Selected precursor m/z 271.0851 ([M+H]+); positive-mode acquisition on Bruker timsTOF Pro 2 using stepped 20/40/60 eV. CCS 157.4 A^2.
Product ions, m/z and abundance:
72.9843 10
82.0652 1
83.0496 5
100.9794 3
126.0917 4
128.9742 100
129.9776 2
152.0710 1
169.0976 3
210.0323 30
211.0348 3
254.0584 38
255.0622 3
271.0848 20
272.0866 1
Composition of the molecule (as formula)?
C12H15ClN2O3
Identify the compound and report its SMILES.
NC(=O)CC1CCN(C(=O)c2ccc(Cl)o2)CC1
